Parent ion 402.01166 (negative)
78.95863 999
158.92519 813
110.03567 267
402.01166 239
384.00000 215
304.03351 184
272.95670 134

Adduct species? [M-H]-. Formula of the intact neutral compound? C9H15N3O11P2. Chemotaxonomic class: Pyrimidine nucleotides / Pyrimidine ribonucleotides. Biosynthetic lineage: Carbohydrates; Nucleosides; Pyrimidine nucleos(t)ides. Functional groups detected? alcohol; phosphate; pyrimidine. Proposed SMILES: Nc1ccn(C2OC(COP(=O)(O)OP(=O)(O)O)C(O)C2O)c(=O)n1. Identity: Cytidine 5'-diphosphate. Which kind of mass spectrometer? Orbitrap ID-X. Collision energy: 30% (normalized).
